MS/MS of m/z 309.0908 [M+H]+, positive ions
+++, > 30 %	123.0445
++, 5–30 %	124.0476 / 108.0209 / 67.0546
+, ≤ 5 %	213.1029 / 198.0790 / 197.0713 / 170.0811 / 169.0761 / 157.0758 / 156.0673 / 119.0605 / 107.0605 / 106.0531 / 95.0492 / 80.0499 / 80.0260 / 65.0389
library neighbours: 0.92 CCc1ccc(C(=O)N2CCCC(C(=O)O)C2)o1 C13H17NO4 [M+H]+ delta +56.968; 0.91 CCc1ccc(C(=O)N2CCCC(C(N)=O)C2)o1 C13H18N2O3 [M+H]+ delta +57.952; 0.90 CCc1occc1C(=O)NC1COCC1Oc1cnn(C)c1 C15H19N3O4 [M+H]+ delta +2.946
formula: C14H16N2O4S
fragments: 123.0445 C7H7O2+, 108.0209 C6H4O2+, 67.0546 C5H7+
smiles: CCc1ccc(C(=O)Nc2ccccc2NS(C)(=O)=O)o1
instrument: Bruker timsTOF Pro 2
collision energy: 60 eV
ccs: 168.1
